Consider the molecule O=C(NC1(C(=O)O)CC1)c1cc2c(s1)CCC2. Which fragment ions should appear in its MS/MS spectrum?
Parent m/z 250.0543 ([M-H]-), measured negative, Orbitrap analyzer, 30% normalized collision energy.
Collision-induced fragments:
123.027 (100, C7H7S-), 121.011 (88, C7H5S-), 250.054 (17, C12H12NO3S-), 41.998 (7, CNO-), 109.011 (7, C6H5S-), 206.064 (5, C11H12NOS-), 167.017 (4), 126.019 (3, C5H4NO3-), 82.029 (2, C4H4NO-)
